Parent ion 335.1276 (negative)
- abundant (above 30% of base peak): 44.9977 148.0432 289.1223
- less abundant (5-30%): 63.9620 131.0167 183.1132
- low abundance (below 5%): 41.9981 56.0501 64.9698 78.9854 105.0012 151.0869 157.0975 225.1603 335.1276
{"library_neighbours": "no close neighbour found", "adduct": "[M+HCOO]-", "formula": "C12H22N2O4S", "precursor_ion": "C13H23N2O6S-", "fragments": "289.1223 C12H21N2O4S-; 183.1132 C9H15N2O2-; 157.0975 C7H13N2O2-; 148.0432 C5H10NO2S-; 131.0167 C5H7O2S-; 63.9620 O2S-; 41.9981 CNO-", "diagnostic_ions": "41.9981 = cyanate", "groups": "sulfone, methoxy, urea", "smiles": "COC1(CNC(=O)N2CCS(=O)(=O)CC2C)CCC1", "instrument": "Orbitrap ID-X", "collision_energy": "NCE 15/20/60 merged"}
